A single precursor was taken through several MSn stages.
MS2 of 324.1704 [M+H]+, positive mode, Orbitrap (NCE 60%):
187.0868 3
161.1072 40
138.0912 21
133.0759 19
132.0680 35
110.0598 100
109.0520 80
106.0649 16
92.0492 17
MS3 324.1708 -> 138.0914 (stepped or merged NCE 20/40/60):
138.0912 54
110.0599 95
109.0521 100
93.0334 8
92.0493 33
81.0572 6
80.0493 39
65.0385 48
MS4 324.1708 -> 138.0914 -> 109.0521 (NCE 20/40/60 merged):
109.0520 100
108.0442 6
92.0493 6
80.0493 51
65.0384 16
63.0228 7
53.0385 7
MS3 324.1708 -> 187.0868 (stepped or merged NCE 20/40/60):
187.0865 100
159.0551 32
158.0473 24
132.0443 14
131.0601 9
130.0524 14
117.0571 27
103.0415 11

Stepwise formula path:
C19H22N3O2+ -(C11H10N2O)-> C8H12NO+ -(C2H5)-> C6H7NO+
C19H22N3O2+ -(C8H11NO)-> C11H11N2O+
Molecular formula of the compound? C19H21N3O2. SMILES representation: CCOc1ccccc1NC(=O)Nc1cn(CC)c2ccccc12.
